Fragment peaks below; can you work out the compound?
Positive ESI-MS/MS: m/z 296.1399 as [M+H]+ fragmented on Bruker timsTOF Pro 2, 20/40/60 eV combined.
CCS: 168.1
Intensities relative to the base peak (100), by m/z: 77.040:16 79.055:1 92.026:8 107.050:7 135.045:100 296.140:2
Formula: C17H17N3O2
Smiles: COc1ccc(C(=O)N(CCC#N)Cc2ccccn2)cc1
